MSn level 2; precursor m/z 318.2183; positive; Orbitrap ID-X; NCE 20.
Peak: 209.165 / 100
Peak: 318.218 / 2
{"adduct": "[M+H]+", "formula": "C18H27N3O2", "precursor_ion": "C18H28N3O2+", "fragments": "209.165 C12H21N2O+", "smiles": "Cc1cccnc1OCC1CCN(C2CCCCNC2=O)CC1"}
